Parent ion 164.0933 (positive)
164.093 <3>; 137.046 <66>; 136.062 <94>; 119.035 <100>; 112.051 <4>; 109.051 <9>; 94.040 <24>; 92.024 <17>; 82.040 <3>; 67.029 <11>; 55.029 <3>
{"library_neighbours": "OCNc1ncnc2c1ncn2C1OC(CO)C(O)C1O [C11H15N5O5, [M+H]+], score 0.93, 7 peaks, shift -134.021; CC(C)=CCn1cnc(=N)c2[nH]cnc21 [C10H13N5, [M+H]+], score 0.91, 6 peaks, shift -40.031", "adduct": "[M+H]+", "neutral_mass": "163.0858", "candidate_formulas": "C7H9N5 (+1.4 ppm)", "formula": "C7H9N5", "fragments": "136.062 C5H6N5+; 119.035 C5H3N4+", "rdbe": "6", "smiles": "Nc1ncnc2c1ncn2CC", "name": "9-Ethyladenine", "instrument": "Orbitrap ID-X", "collision_energy": "60% (normalized)"}
